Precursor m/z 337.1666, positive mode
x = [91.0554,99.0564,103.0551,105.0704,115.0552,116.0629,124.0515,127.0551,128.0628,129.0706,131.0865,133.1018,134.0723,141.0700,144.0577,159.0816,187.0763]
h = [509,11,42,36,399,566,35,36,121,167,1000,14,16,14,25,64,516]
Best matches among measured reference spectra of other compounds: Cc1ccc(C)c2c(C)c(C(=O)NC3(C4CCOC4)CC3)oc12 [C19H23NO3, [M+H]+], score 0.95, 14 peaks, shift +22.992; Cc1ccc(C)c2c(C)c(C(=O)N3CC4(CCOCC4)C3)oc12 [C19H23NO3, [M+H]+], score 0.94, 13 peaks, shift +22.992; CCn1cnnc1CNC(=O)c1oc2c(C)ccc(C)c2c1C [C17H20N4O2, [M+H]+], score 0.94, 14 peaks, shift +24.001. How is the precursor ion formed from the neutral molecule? [M+H]+. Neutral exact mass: 336.1586. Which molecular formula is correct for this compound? C19H20N4O2. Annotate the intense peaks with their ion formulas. 187.0763 C12H11O2+, 131.0865 C10H11+, 116.0629 C9H8+. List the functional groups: amide; nitrile; benzene ring; furan; pyrazole. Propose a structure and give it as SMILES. Cc1cc(NC(=O)c2oc3c(C)ccc(C)c3c2C)n(CCC#N)n1. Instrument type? Bruker timsTOF Pro 2. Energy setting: 60 eV. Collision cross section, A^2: 187.7.
